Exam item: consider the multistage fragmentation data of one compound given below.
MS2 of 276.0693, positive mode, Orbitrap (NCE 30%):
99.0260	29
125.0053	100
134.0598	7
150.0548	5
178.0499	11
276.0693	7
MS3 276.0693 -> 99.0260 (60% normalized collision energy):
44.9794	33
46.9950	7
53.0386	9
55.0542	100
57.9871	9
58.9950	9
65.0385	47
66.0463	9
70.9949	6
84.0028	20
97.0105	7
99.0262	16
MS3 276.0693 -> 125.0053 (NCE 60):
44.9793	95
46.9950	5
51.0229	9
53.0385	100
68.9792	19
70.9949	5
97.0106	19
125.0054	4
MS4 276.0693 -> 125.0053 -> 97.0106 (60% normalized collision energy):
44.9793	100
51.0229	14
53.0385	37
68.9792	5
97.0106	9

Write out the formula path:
C14H14NO3S+ -(C9H7NO3)-> C5H7S+
C14H14NO3S+ -(C8H9NO2)-> C6H5OS+ -(CO)-> C5H5S+
adduct	[M+H]+
formula	C14H13NO3S
smiles	Cc1cc(NC(=O)c2cscc2C)ccc1C(=O)O
